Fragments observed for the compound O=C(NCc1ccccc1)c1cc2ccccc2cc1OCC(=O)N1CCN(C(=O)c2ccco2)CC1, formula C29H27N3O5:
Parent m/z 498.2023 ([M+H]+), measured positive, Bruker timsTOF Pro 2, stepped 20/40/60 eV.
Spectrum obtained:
strong (>30%): 95.0130 185.0603 193.0979 391.1294 498.2042
medium (5-30%): 91.0545 127.0544 138.0554 164.0713 177.0664 178.0737 179.0810 220.0851 290.1178 363.1342
Ion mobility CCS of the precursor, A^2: 224.8
